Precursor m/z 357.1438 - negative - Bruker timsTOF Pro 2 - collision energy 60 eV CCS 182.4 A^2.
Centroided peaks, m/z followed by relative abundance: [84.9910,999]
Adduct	[M-H]-
Formula	C17H21F3N2O3
Fragments	84.9910 CF3O-
Rdbe	7
Smiles	O=C(NC1CCCC1N1CCC(O)C1)c1ccc(OC(F)(F)F)cc1
